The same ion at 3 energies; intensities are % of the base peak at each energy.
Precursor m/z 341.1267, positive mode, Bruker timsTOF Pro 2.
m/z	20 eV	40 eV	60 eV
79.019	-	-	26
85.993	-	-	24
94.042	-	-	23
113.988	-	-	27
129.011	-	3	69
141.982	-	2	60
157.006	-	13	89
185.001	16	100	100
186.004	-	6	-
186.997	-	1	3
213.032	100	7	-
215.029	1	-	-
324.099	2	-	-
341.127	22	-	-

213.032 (C10H10ClO3+) rules the low-energy spectrum, and 185.001 (C8H6ClO3+) rules the high-energy one.
Which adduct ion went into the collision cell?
[M+H]+
Determine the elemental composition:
C16H21ClN2O4
What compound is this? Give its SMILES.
CCOc1c(Cl)cc(C(=O)N2CC(C)C(C(N)=O)C2)cc1OC
